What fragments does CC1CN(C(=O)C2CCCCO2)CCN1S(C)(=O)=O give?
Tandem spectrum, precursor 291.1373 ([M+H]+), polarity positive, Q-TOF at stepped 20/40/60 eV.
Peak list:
large (>30%) at m/z 85.0652 / 179.0853 / 291.1376.
medium (5-30%) at m/z 67.0547 / 263.1417.
small (<5%) at m/z 101.1073 / 181.0823.
CCS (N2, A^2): 160.3
